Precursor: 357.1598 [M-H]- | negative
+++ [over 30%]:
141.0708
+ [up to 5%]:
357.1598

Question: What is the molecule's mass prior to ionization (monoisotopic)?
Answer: 358.1681
Question: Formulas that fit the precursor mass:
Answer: C13H28FN2O6P (+0.5 ppm), C15H26N4O4S (-1.1 ppm), C23H22N2O2 (-2.9 ppm), C16H22N8S (-4.9 ppm); 31 CHNOPSFCl formulas within 5 ppm
Question: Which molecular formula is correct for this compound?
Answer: C23H22N2O2
Question: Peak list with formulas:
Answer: 141.0708 C11H9-
Question: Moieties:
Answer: amide; lactam; benzene ring
Question: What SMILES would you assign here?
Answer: O=C(Cc1cccc2ccccc12)Nc1cccc(N2CCCCC2=O)c1
Question: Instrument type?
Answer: Orbitrap ID-X, MSn scans merged into one pseudo-MS2
Question: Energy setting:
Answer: stepped or merged NCE 20/30/40/60
